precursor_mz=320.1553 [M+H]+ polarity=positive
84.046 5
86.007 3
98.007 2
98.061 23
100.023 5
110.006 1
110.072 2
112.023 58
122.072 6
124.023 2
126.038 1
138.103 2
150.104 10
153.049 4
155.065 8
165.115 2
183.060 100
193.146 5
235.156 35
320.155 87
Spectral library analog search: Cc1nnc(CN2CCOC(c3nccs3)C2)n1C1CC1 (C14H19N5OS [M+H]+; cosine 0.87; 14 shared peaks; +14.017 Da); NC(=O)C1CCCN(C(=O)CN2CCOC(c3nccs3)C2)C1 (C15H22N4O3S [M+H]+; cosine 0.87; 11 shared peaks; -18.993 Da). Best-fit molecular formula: C15H21N5OS. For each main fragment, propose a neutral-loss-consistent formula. 235.156 C12H19N4O+, 183.060 C8H11N2OS+, 150.104 C8H12N3+, 112.023 C5H6NS+, 98.061 C5H8NO+. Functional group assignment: tertiary amine, morpholine, thiazole. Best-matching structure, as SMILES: Cn1c(CN2CCOC(c3nccs3)C2)nnc1C1CCC1. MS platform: Bruker timsTOF Pro 2. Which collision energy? 20/40/60 eV combined. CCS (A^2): 174.4.
